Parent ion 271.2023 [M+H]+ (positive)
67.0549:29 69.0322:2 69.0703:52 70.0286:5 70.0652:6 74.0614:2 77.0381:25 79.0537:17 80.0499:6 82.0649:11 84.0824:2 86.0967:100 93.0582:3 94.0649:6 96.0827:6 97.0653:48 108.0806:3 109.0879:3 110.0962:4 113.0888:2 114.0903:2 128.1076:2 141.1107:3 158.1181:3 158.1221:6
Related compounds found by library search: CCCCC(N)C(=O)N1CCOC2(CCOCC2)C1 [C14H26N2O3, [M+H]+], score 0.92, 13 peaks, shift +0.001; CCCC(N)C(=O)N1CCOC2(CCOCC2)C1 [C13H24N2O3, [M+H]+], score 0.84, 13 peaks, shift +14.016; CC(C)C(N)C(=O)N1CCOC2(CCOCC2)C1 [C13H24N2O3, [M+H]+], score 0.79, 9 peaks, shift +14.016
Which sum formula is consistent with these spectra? C14H26N2O3
What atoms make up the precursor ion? C14H27N2O3+
Which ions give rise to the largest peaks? 97.0653 C6H9O+; 86.0967 C5H12N+; 69.0703 C5H9+
Which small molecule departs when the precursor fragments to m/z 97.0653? C8H18N2O2
In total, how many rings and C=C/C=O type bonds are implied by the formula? 3
Propose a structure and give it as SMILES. CCC(C)C(N)C(=O)N1CCOC2(CCOCC2)C1
Which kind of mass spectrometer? Bruker timsTOF Pro 2
Collision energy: 60 eV
CCS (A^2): 166.8
